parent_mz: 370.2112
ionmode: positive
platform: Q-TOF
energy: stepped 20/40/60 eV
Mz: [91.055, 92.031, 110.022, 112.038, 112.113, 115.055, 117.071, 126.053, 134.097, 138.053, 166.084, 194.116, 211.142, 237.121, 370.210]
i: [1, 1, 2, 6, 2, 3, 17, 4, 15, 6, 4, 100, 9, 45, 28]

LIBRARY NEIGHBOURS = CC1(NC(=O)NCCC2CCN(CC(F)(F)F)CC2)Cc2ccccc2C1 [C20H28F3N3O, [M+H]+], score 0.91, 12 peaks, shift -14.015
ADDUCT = [M+H]+
FORMULA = C19H26F3N3O
GROUPS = tertiary amine, urea, benzene ring, piperidine, trifluoromethyl
NAME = 3-(2,3-dihydro-1H-inden-2-yl)-1-{2-[1-(2,2,2-trifluoroethyl)piperidin-4-yl]ethyl}urea
SMILES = O=C(NCCC1CCN(CC(F)(F)F)CC1)NC1Cc2ccccc2C1
